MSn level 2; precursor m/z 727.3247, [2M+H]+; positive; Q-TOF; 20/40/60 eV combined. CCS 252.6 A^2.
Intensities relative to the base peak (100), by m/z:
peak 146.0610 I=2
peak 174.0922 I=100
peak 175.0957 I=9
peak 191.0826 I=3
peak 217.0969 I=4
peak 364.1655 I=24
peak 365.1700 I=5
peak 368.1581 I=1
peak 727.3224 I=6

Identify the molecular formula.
C21H21N3O3
What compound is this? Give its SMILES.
CC(NC(=O)C1CC(=O)Nc2ccccc21)c1ccc2c(c1)CCC(=O)N2
